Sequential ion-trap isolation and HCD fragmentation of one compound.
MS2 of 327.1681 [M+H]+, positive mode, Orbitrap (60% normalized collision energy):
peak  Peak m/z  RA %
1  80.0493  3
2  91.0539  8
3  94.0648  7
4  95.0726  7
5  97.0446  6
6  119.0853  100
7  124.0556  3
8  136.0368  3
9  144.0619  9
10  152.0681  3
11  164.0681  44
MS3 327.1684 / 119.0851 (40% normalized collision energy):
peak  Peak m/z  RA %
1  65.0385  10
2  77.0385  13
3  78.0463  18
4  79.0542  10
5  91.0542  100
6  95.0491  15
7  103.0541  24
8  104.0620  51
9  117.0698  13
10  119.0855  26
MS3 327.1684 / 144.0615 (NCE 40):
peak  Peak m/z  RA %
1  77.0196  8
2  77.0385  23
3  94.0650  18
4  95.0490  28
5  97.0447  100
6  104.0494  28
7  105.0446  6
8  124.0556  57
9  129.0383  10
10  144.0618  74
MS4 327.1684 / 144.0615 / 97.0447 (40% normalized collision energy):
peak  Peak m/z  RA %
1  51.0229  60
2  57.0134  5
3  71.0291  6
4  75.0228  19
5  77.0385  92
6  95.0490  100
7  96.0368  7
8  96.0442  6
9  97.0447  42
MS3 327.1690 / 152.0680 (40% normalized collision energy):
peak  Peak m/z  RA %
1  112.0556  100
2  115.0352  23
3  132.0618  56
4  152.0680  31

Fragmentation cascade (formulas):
C17H22F3N2O+, minus C8H11F3N2O gives C9H11+
C17H22F3N2O+, minus C10H14FNO gives C7H8F2N+, minus CH2FN gives C6H6F+
C17H22F3N2O+, minus C11H13NO gives C6H9F3N+
formula	C17H21F3N2O
smiles	N(CC12CNCC1(C(F)(F)F)C2)C(=O)Cc1cccc(CC)c1
